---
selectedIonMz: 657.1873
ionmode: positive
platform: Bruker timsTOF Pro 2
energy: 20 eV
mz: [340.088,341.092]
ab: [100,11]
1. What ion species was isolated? [2M+Na]+
2. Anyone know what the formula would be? C13H14F3N3O3
3. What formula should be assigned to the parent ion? C26H28F6N6NaO6+
